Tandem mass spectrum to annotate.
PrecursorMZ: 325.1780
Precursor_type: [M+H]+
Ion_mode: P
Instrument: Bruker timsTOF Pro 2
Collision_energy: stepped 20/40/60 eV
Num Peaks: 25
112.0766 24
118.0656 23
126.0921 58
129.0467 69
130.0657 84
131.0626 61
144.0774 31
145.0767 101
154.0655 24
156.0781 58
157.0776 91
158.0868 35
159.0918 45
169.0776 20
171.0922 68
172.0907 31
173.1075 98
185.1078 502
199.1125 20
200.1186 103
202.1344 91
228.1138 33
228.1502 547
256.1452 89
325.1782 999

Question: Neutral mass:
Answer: 324.1699
Question: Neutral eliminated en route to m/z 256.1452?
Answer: C2H3N3
Question: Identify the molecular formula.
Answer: C17H20N6O
Question: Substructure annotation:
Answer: amide; aniline nitrogen; nitrile; benzene ring
Question: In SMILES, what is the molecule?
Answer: CC(C(=O)N1CCCN(c2ccccc2C#N)CC1)n1cncn1
